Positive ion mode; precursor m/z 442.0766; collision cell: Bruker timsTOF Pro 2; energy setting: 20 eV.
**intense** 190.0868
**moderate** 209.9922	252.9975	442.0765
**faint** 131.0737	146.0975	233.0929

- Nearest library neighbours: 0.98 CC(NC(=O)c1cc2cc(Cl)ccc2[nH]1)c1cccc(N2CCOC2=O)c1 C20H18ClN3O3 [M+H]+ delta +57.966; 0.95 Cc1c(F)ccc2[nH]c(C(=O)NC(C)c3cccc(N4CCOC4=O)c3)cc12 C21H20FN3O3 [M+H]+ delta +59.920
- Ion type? [M+H]+
- Neutral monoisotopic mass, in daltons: 441.0688
- Chemical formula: C21H20BrN3O3
- Elemental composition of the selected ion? C21H21BrN3O3+
- Fragment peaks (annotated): 252.9975 C10H10BrN2O+; 209.9922 C9H9BrN+; 190.0868 C11H12NO2+
- Total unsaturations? 13
- Give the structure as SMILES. Cc1c(Br)ccc2[nH]c(C(=O)NC(C)c3cccc(N4CCOC4=O)c3)cc12
